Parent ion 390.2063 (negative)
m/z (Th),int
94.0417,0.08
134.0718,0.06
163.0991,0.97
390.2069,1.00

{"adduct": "[M-H]-", "neutral_mass": "391.2121", "formula": "C21H25N7O", "fragments": "163.0991 C8H11N4-; 134.0718 C7H8N3-; 94.0417 C4H4N3-", "smiles": "CCc1c(NC(=O)N2CCN(c3cnccn3)CC2)cnn1-c1cccc(C)c1", "instrument": "Bruker timsTOF Pro 2", "collision_energy": "20 eV", "ccs": "218.7"}
